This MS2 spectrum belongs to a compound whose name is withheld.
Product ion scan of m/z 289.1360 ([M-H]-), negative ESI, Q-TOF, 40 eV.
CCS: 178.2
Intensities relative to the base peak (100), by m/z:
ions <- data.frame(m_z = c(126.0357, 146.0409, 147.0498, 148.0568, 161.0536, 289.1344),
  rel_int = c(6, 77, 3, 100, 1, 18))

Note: [M-H]- assumed; M = 289.1360 + 1.0073 = 290.1433 Da.
The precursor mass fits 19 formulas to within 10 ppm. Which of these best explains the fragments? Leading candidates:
C7H21F2N6O2P +0.4 ppm, 97%
C16H19FN2O2 +0.8 ppm, 100%
C9H16F2N8O +6.1 ppm, 59%
C11H22N4O3S +6.9 ppm, 96%
C14H18F4N2 +9.2 ppm, 55%
Rather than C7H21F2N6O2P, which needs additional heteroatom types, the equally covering C16H19FN2O2 is selected (+0.8 ppm, RDBE 8).
Main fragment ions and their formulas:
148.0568 C9H7FN-, loss of C7H11NO2
147.0498 C9H6FN-, loss of C7H12NO2
146.0409 C9H5FN-, loss of C7H13NO2
Product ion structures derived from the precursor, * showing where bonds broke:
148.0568 *Cc1c[nH]c2cc(F)ccc12
147.0498 *Cc1c[nH]c2cc(F)ccc12
146.0409 *Cc1c[nH]c2cc(F)ccc12
The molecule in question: 2-(6-fluoro-1H-indol-3-yl)-N-[(oxan-2-yl)methyl]acetamide (C16H19FN2O2), SMILES O=C(Cc1c[nH]c2cc(F)ccc12)NCC1CCCCO1.
